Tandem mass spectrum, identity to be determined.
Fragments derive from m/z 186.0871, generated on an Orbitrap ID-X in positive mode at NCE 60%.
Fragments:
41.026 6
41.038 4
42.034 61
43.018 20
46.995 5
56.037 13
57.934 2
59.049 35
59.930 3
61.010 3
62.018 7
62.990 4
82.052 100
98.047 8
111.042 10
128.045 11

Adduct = [M+H]+
Formula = C7H11N3O3
Smiles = Cc1ncc([N+](=O)[O-])n1CC(C)O
Name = Secnidazole
